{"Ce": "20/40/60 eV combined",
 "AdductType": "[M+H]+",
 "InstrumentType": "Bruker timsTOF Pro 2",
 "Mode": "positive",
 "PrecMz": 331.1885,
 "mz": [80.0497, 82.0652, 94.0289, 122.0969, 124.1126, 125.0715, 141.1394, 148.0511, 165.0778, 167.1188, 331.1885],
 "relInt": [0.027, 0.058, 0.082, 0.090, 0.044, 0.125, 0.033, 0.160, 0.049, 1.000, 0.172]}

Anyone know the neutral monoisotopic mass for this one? 330.1804
Anyone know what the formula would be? C16H22N6O2
What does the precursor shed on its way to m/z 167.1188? C7H8N4O
Deduced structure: O=C(NCc1nc(-c2ccco2)n[nH]1)NCC1CCN(C2CC2)C1
